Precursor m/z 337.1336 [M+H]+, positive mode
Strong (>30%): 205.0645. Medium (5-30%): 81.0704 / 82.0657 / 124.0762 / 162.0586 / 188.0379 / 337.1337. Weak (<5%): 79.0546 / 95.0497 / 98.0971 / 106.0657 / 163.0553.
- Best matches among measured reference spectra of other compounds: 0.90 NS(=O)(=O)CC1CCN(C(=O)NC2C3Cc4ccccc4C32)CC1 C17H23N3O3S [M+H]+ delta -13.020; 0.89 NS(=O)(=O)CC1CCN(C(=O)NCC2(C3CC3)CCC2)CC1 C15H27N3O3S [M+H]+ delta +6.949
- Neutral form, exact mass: 336.1256
- Formula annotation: C15H20N4O3S
- Key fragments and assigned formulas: 162.0586 C6H12NO2S+, 82.0657 C5H8N+, 81.0704 C6H9+
- Unsaturation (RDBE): 8
- Compound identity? {1-[3-(4-methylphenyl)-1,2,4-oxadiazol-5-yl]piperidin-4-yl}methanesulfonamide
- SMILES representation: Cc1ccc(-c2noc(N3CCC(CS(N)(=O)=O)CC3)n2)cc1
- Instrument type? Bruker timsTOF Pro 2
- Collision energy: 20 eV
- Collision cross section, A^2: 257.4
